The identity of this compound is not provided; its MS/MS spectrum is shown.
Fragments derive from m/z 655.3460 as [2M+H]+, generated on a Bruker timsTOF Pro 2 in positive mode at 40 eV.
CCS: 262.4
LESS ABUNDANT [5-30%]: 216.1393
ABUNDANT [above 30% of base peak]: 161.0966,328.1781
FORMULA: C17H21N5O2
SMILES: CC(C)(C)c1ccc(C(=O)N2CC(n3cc(C(N)=O)nn3)C2)cc1
